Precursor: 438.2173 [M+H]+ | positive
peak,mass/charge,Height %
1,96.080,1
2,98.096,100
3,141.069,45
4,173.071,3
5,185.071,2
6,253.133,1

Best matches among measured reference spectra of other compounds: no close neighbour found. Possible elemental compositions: C28H27N3O2 (-0.7 ppm), C13H25F6N9O (+3.2 ppm), C26H26F3N3 (+4.9 ppm); 60 CHNOPSFCl formulas within 5 ppm. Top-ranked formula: C28H27N3O2. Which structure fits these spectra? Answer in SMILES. O=C(Cc1cccc2ccccc12)N1CCC(Cn2nc(-c3ccccc3)ccc2=O)CC1. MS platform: Orbitrap ID-X. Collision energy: 60% (normalized).
